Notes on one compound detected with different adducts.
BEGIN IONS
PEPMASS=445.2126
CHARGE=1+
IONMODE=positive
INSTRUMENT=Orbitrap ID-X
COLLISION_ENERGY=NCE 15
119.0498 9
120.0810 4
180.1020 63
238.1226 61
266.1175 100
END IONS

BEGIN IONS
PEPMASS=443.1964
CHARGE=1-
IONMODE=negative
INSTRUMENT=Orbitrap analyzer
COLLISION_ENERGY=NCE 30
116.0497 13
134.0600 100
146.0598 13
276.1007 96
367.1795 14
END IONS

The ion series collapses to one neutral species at 444.2053 from 445.2126 as [M+H]+, 444.2037 from 443.1964 as [M-H]-.
Elemental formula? C27H28N2O4. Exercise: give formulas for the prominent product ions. from the [M+H]+ precursor, 266.1175 C17H16NO2+; 238.1226 C16H16NO+; 180.1020 C10H14NO2+; 120.0810 C8H10N+; 119.0498 C8H7O+. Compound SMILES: COC(=O)C(Cc1ccccc1)NC(=O)C(Cc1ccccc1)NC(=O)c1ccc(C)cc1.
